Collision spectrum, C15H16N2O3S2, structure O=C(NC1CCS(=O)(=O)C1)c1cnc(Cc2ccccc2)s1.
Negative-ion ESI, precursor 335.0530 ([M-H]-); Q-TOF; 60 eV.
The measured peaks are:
|| m/z (Th) || Height || label ||
|| 63.963 || 40.9 || O2S- ||
|| 78.986 || 73.2 || CH3O2S- ||
|| 96.046 || 100.0 || C5H6NO- ||
|| 96.055 || 12.6 ||  ||
|| 116.049 || 11.4 ||  ||
|| 117.046 || 2.2 ||  ||
